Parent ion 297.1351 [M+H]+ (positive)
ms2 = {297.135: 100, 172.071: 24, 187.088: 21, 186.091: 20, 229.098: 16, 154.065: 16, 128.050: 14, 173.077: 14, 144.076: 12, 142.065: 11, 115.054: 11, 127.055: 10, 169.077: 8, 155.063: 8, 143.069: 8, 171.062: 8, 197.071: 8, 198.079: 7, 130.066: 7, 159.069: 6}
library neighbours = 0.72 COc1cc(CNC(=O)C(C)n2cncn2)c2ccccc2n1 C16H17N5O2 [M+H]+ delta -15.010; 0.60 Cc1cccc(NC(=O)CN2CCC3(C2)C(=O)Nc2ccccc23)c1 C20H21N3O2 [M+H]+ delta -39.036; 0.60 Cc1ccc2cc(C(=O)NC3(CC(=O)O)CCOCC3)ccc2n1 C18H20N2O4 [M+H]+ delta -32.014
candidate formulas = C10H22Cl2N6 (-1.6 ppm), C16H16N4O2 (+1.7 ppm), C14H21N2O3P (-3.9 ppm), C15H21ClN2O2 (-4.5 ppm); 29 CHNOPSFCl formulas within 10 ppm
formula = C16H16N4O2
fragments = 229.098 C13H13N2O2+, 187.088 C11H11N2O+, 154.065 C11H8N+
groups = amide; methoxy; benzene ring; pyridine; pyrazole
smiles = COc1cc(CNC(=O)Cn2cccn2)c2ccccc2n1
instrument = Bruker timsTOF Pro 2
collision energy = stepped 20/40/60 eV
ccs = 165.2
